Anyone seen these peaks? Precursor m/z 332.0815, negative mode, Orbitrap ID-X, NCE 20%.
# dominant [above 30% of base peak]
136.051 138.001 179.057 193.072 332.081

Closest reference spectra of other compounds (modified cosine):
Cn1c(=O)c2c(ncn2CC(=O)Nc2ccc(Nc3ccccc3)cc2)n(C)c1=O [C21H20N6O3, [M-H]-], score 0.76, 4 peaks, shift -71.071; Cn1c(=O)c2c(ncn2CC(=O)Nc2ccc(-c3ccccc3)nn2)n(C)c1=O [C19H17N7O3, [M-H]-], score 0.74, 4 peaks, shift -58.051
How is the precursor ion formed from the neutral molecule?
[M-H]-
What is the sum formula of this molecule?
C14H15N5O3S
Can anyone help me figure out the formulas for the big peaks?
193.072 C8H9N4O2-, 179.057 C7H7N4O2-, 138.001 C6H4NOS-
Structure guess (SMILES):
Cn1c(=O)c2c(ncn2CC(=O)NCc2ccsc2)n(C)c1=O
